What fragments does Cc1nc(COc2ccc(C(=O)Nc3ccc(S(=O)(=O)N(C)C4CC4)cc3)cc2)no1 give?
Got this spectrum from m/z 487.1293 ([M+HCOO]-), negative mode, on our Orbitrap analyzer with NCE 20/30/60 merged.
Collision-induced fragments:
MZ: [155.0040, 209.0474, 210.0552, 212.0346, 226.0502, 343.0752, 344.0830, 441.1237]
RelativeIntensity: [14, 65, 25, 24, 24, 43, 100, 96]
